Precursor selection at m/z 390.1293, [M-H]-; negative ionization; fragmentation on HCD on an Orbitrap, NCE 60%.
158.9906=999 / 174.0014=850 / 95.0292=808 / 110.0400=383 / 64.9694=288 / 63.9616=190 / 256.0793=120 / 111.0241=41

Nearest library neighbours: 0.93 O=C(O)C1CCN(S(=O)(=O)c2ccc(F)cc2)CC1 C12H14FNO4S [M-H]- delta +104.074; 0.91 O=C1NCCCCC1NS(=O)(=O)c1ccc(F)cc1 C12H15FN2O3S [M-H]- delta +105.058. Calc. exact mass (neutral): 391.1366. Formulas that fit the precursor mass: C19H22FN3O3S (0.0 ppm), C16H29ClF3NS2 (-4.2 ppm), C19H25ClF3NS (+4.5 ppm); 61 CHNOPSFCl formulas within 5 ppm. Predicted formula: C19H22FN3O3S. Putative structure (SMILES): O=C(CC1CCCCN1S(=O)(=O)c1ccc(F)cc1)NCc1cccnc1.
